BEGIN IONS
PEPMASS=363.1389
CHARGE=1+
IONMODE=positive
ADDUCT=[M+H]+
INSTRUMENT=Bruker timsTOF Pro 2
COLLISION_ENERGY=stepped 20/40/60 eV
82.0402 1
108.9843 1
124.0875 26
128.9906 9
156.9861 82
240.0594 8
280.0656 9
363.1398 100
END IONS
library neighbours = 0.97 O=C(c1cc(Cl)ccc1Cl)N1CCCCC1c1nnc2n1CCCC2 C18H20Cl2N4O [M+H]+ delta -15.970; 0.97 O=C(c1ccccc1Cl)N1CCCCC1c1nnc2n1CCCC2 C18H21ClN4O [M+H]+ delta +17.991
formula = C18H20ClFN4O
smiles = O=C(c1cccc(Cl)c1F)N1CCCCC1c1nnc2n1CCCC2
name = 1-(3-chloro-2-fluorobenzoyl)-2-{5H,6H,7H,8H-[1,2,4]triazolo[4,3-a]pyridin-3-yl}piperidine
